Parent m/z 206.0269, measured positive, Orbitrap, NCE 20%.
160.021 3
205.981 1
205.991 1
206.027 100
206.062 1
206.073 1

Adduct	[M+H]+
Candidate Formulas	C10H7NO2S (-0.6 ppm), C4H6F3NO5 (-0.9 ppm), C8HF2N5 (-1.8 ppm), C5H8ClN5S (+3.6 ppm), C7H5F2NO4 (+4.7 ppm)
Formula	C10H7NO2S
Rdbe	8
Groups	carboxylic acid; benzene ring; thiazole
Smiles	O=C(O)c1nc(-c2ccccc2)cs1
Name	4-PHENYLTHIAZOLE-2-CARBOXYLIC ACID
